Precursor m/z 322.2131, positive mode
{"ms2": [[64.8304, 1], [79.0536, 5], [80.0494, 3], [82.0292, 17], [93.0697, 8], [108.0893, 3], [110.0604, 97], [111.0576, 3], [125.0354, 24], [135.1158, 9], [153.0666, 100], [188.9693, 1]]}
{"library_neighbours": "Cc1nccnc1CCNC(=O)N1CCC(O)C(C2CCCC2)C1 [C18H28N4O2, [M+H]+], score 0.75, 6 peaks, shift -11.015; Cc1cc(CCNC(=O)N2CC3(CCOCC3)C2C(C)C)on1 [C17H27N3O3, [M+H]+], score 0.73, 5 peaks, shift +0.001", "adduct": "[M+H]+", "formula": "C17H27N3O3", "fragments": "153.0666 C7H9N2O2+; 135.1158 C10H15+; 125.0354 C5H5N2O2+; 110.0604 C6H8NO+; 82.0292 C4H4NO+", "name": "4-cyclohexyl-N-[(1-ethyl-2,4-dioxo-1,2,3,4-tetrahydropyrimidin-5-yl)methyl]butanamide", "smiles": "CCn1cc(CNC(=O)CCCC2CCCCC2)c(=O)[nH]c1=O", "instrument": "Bruker timsTOF Pro 2", "collision_energy": "40 eV", "ccs": "186.0"}
